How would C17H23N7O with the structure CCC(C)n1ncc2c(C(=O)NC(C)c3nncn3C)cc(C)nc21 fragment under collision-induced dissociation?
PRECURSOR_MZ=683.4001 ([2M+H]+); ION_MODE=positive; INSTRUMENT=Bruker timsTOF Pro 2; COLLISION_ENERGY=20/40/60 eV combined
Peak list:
84.0556 4
110.0715 6
188.1181 2
203.0926 5
216.1136 17
259.1550 7
286.1414 7
342.2047 100
